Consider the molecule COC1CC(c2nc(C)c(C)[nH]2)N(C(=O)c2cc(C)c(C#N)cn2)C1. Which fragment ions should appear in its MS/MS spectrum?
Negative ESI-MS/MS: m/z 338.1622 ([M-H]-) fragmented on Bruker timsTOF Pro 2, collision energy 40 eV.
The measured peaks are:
Product m/z	norm. int.	label
117.0466	999	C7H5N2-
133.0409	304	C7H5N2O-
133.0770	715	C8H9N2-
142.0417	675	C8H4N3-
142.0473	85
143.0610	253	C9H7N2-
145.0771	85	C9H9N2-
160.0492	90
160.0862	97	C9H10N3-
161.0962	74
188.0810	137	C10H10N3O-
236.1215	68
CCS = 179.1
